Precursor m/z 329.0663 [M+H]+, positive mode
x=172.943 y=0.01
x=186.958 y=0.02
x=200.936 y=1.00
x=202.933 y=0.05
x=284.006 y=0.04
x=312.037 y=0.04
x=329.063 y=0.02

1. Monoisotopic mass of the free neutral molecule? 328.0587
2. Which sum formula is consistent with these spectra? C14H18BrFN2O
3. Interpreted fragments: 312.037 C14H16BrFNO+, 284.006 C12H12BrFNO+
4. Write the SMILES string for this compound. NCCC1CCCCN1C(=O)c1cc(F)ccc1Br
5. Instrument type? Bruker timsTOF Pro 2
6. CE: 40 eV
7. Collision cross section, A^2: 165.2
